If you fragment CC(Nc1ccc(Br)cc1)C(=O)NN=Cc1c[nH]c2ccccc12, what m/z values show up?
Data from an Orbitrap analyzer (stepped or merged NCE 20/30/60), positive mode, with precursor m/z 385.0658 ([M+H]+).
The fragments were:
Peak m/z | Intensity | Ion
118.065 | 21 | C8H8N+
119.073 | 12 | C8H9N+
143.060 | 33 | C9H7N2+
144.068 | 54 | C9H8N2+
160.087 | 39 | C9H10N3+
186.103 | 100 | C11H12N3+
197.991 | 28 | C8H9BrN+
214.098 | 15 | C12H12N3O+
